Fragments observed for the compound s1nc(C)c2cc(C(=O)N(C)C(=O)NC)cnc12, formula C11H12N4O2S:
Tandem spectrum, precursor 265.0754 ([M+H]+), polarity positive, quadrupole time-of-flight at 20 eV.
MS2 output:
strong (>30%): 208.055
medium (5-30%): 210.051 179.028
weak (<5%): 209.049 195.024
